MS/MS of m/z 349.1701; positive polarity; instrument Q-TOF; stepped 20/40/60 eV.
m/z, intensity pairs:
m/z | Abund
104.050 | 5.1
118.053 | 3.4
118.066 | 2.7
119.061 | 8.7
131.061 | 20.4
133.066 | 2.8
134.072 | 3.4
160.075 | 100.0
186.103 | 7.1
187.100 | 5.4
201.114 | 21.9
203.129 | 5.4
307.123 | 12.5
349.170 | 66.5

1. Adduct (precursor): [M+H]+
2. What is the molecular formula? C17H24N4O2S
3. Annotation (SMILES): CC(C)n1cnnc1-c1ccccc1NS(=O)(=O)CC1CCCC1
